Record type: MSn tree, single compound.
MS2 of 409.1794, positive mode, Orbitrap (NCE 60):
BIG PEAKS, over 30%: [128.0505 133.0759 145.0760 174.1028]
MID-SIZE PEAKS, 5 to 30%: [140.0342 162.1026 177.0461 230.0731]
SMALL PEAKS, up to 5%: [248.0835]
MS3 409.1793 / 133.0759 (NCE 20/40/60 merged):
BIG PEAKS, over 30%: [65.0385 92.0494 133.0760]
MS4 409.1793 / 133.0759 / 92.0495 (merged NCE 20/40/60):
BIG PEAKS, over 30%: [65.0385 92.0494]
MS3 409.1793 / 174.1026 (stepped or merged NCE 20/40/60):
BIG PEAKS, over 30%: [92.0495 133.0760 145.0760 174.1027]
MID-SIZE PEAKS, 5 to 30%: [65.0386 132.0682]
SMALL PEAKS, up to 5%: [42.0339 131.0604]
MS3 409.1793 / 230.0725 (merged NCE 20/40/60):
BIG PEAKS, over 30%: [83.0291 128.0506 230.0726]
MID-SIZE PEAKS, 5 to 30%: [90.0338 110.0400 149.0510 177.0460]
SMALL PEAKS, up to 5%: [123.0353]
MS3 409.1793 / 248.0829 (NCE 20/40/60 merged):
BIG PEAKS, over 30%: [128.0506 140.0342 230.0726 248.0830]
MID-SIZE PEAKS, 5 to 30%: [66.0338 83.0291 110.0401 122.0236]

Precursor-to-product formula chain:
C21H22FN6O2+, minus C13H13FN4O2 gives C8H9N2+, minus C2H3N gives C6H6N+
C21H22FN6O2+, minus C11H10FN3O2 gives C10H12N3+
C21H22FN6O2+, minus C9H13N3O gives C12H9FN3O+
C21H22FN6O2+, minus C9H11N3 gives C12H11FN3O2+
Which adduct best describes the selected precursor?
[M+H]+
Which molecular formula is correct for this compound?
C21H21FN6O2
Annotated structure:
c1(CCNCCc2nc3ccccc3[nH]2)nc(C(=O)NCc2ncccc2F)co1
